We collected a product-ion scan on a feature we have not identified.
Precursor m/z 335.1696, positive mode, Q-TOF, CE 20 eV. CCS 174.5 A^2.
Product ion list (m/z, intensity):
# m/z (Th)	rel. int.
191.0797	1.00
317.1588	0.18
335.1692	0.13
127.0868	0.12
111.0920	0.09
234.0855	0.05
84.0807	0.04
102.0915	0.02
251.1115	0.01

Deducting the [M+H]+ adduct from the precursor gives 335.1696 - 1.0073 = 334.1623 Da.
formula_candidates=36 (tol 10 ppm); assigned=C14H21F3N4O2; error=+2.0 ppm; rdbe=5
Taking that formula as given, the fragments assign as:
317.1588 C14H20F3N4O+, loss of water (H2O)
234.0855 C9H11F3N3O+, loss of C5H11NO
191.0797 C8H10F3N2+, loss of C6H12N2O2
127.0868 C6H11N2O+, loss of C8H11F3N2O
111.0920 C6H11N2+, loss of C8H11F3N2O2
84.0807 C5H10N+, loss of C9H12F3N3O2
Putative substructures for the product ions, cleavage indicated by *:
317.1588 *CC1(CNC(=O)NC(c2c(C)nn(C)c2C)C(F)(F)F)CC1
234.0855 *C(=O)NC(c1c(C)nn(C)c1C)C(F)(F)F
191.0797 *C(c1c(C)nn(C)c1C)C(F)(F)F
127.0868 *CC1(CNC(=O)N*)CC1
Taken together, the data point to N(C(=O)NCC1(CO)CC1)C(c1c(C)nn(C)c1C)C(F)(F)F (C14H21F3N4O2).
